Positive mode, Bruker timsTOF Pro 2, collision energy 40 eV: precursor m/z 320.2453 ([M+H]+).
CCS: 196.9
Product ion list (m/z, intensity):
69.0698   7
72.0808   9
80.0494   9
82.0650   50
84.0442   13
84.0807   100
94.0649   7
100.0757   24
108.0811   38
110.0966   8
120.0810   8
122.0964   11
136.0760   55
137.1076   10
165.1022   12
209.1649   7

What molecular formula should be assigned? C17H29N5O
Compound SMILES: Cc1c(C(=O)NCC2CCCC(C)C2)nnn1C1CCNCC1
